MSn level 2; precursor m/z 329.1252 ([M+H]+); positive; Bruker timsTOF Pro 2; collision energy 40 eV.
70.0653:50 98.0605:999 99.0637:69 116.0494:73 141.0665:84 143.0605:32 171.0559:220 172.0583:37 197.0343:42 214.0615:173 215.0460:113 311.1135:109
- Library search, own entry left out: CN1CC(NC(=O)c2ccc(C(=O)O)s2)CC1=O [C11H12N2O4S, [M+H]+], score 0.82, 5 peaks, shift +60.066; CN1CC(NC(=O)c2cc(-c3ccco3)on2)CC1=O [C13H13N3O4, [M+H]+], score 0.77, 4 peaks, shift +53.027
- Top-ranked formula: C16H16N4O4
- Product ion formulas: 311.1135 C16H15N4O3+, 215.0460 C11H7N2O3+, 214.0615 C11H8N3O2+, 197.0343 C11H5N2O2+, 171.0559 C10H7N2O+, 141.0665 C6H9N2O2+, 98.0605 C5H8NO+, 70.0653 C4H8N+
- Molecular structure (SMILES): CN1CC(NC(=O)c2cc(C(=O)O)nn2-c2ccccc2)CC1=O
